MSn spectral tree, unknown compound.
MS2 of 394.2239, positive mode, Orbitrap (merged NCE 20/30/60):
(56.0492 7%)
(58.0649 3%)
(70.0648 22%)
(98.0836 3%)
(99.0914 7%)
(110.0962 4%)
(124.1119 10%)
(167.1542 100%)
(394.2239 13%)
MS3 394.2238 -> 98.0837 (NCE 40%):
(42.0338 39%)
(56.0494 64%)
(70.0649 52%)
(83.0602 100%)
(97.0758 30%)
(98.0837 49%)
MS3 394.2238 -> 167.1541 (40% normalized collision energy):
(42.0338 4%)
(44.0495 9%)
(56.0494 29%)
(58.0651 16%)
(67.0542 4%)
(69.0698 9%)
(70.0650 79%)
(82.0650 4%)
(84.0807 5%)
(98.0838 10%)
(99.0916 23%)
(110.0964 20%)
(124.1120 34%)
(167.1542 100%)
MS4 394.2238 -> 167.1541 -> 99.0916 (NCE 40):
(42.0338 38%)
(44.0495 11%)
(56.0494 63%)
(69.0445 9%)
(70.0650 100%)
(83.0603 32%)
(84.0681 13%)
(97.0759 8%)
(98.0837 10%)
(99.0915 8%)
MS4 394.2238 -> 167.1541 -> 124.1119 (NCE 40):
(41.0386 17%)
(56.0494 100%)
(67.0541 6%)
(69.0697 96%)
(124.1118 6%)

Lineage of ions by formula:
C22H28N5O2+ -(C17H18N3O2)-> C5H10N2+
C22H28N5O2+ -(C12H9N3O2)-> C10H19N2+ -(C5H8)-> C5H11N2+
C22H28N5O2+ -(C12H9N3O2)-> C10H19N2+ -(C2H5N)-> C8H14N+
ADDUCT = [M+H]+
FORMULA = C22H27N5O2
NAME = 1-cyclopentyl-4-{[5-(5-methyl-3-phenyl-1,2-oxazol-4-yl)-1,3,4-oxadiazol-2-yl]methyl}piperazine
SMILES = Cc1onc(-c2ccccc2)c1-c1nnc(CN2CCN(C3CCCC3)CC2)o1
